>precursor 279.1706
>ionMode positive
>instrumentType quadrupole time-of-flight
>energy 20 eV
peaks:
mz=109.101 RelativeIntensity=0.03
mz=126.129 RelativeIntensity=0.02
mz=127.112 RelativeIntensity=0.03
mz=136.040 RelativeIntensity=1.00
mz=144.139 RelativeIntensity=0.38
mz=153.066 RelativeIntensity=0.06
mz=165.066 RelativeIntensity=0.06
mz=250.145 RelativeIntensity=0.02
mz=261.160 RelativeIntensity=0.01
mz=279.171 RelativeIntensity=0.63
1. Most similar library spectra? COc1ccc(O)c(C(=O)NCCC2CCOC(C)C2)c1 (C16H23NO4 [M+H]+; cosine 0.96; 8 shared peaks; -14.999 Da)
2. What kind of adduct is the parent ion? [M+H]+
3. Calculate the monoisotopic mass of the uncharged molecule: 278.1630
4. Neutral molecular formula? C15H22N2O3
5. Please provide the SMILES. Cc1cc(=O)[nH]cc1C(=O)NCC1CCOC1C(C)C
